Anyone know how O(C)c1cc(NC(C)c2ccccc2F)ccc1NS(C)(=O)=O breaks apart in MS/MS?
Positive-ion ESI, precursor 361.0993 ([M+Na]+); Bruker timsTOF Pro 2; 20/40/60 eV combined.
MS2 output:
major [> 30 %]: 259.1242 [C15H16FN2O+], 123.0608 [C8H8F+], 281.1067 [C15H15FN2NaO+], 103.0537 [C8H7+], 137.0702 [C7H9N2O+]
moderate [5–30 %]: 92.0494 [C6H6N+], 109.0764 [C6H9N2+], 107.0603 [C6H7N2+]
minor [≤ 5 %]: 282.1194, 82.0653, 77.0390 [C6H5+], 65.0386, 95.0379, 108.0713, 261.1327, 153.0012, 79.0459, 267.0952, 262.1327
